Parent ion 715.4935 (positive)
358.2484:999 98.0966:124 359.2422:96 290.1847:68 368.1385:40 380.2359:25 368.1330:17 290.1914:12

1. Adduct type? [2M+H]+
2. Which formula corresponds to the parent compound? C21H31N3O2
3. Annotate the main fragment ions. 358.2484 C21H32N3O2+, 290.1847 C16H24N3O2+, 98.0966 C6H12N+
4. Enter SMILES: C(C(=O)Nc1cc(NC2COC3(CCC3)C2)ccc1C)N1CCCCC1
5. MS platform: Bruker timsTOF Pro 2
6. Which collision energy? stepped 20/40/60 eV
